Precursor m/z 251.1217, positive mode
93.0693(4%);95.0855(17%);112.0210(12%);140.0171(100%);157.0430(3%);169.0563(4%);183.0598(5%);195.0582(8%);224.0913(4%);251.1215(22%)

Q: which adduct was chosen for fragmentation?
[M+H-CH3OH]+
Deduce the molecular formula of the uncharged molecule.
C14H22N2O2S
What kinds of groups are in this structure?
amide, methoxy, thiazole
Inferred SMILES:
CCc1ncc(C(=O)NC2CC(C)(OC)C2(C)C)s1
MS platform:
Bruker timsTOF Pro 2
Collision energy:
20 eV
CCS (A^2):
158.7
